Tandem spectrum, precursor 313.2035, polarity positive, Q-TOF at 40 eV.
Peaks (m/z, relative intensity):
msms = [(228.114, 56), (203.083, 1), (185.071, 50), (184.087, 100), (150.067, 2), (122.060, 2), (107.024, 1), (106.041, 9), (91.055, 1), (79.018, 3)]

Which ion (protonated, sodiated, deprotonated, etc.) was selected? [M+H]+
What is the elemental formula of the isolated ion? C18H25N4O+
Base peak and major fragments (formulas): 228.114 C13H14N3O+; 185.071 C11H9N2O+; 184.087 C11H10N3+
What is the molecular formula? C18H24N4O
What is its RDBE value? 9
functional_groups: amide; tertiary amine; benzene ring; piperazine; pyrazole
Report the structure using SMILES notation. CN1CCN(C(=O)c2cc(Cc3ccccc3)n[nH]2)C(C)(C)C1
